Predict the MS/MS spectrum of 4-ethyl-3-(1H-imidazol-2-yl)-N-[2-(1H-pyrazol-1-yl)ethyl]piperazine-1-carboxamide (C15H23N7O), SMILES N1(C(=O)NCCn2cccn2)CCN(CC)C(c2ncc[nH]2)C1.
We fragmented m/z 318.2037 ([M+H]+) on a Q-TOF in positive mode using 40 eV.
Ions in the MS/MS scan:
M/Z	69.0448	83.0605	84.0681	84.0806	95.0607	96.0809	111.0916	113.1078	130.0656	138.0665	158.0606	182.1291
Abundance	5	5	27	8	13	9	10	97	17	100	56	29
